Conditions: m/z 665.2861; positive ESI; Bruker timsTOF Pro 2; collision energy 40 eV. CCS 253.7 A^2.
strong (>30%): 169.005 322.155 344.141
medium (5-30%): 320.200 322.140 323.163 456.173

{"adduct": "[2M+Na]+", "formula": "C19H19N3O2", "rdbe": "12", "groups": "amide; methoxy; benzene ring; pyrazole", "name": "N-(4-methoxy-2,5-dimethylphenyl)-1-phenyl-1H-pyrazole-3-carboxamide", "smiles": "COc1cc(C)c(NC(=O)c2ccn(-c3ccccc3)n2)cc1C"}
